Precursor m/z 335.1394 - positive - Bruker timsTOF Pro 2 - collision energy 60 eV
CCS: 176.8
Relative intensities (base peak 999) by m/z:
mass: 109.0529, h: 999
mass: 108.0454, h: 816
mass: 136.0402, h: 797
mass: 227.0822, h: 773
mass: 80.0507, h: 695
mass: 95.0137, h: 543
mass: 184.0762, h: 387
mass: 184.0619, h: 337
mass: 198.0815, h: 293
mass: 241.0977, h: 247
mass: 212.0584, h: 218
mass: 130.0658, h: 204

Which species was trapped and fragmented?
[M+H]+
Proposed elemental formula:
C20H18N2O3
Suggested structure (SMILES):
CN(C(=O)c1ccc(=O)n(C)c1)c1ccccc1Oc1ccccc1
